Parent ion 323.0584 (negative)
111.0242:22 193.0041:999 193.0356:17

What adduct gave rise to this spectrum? [M-H]-. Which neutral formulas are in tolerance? C14H11F3N4S (+0.1 ppm), C9H19Cl2FN2O5 (+0.5 ppm), C16H17FO2S2 (+0.9 ppm), C9H15F3O9 (-3.5 ppm), C9H6F2N10O2 (+4.2 ppm); 49 CHNOPSFCl formulas within 5 ppm. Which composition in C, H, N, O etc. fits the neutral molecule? C14H11F3N4S. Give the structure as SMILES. Cc1cc(C(F)(F)F)nc(SCc2nc3ccccc3[nH]2)n1. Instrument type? Orbitrap ID-X. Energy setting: NCE 30%.
